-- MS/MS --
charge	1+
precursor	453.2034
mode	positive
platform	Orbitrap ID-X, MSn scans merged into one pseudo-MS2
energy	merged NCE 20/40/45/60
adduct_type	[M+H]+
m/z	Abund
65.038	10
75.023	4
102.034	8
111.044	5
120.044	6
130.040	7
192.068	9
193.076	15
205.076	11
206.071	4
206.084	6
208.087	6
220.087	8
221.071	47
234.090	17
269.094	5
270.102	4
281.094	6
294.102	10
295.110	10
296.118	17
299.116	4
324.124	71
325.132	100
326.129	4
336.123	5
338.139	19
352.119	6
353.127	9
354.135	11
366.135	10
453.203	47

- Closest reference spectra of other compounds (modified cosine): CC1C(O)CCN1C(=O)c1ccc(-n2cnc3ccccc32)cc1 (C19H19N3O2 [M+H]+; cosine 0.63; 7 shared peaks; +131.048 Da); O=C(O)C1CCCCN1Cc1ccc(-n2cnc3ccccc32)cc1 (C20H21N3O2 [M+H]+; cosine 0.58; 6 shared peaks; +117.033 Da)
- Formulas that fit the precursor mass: C26H24N6O2 (+0.1 ppm), C18H33F5N2OS2 (+1.5 ppm), C17H30ClFN6O5 (+2.4 ppm), C19H29FN8S2 (+4.6 ppm), C13H34FN6O6PS (-4.6 ppm); 106 CHNOPSFCl formulas within 5 ppm
- What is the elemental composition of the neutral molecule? C26H24N6O2
- Molecular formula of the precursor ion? C26H25N6O2+
- Interpreted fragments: 338.139 C21H16N5+; 324.124 C20H14N5+; 221.071 C14H9N2O+
- Best-matching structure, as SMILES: CC(C)NC(=O)COc1cccc(-c2nc(Nc3ccc4[nH]ncc4c3)c3ccccc3n2)c1
